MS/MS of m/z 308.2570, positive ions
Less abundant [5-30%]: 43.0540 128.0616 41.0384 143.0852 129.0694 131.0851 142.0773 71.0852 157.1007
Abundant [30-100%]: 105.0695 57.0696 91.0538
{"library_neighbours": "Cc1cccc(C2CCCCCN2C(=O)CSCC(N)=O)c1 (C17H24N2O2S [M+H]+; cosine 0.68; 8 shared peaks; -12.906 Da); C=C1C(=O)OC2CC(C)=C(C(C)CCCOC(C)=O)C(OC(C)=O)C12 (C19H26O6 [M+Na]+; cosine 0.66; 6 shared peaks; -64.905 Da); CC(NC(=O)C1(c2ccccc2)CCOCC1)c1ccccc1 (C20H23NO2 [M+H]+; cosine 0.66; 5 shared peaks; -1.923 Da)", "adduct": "[M+H]+", "formula": "C19H33NO2", "fragments": "105.0695 C8H9+, 91.0538 C7H7+, 57.0696 C4H9+, 43.0540 C3H7+, 41.0384 C3H5+", "diagnostic_ions": "91.0538 = benzyl/tropylium; 57.0696 = butyl cation", "class": "Organonitrogen compounds / Amines", "smiles": "C(O)C(N)(CO)CCc1ccc(CCCCCCCC)cc1", "name": "Fingolimod", "instrument": "Orbitrap ID-X", "collision_energy": "60% (normalized)"}
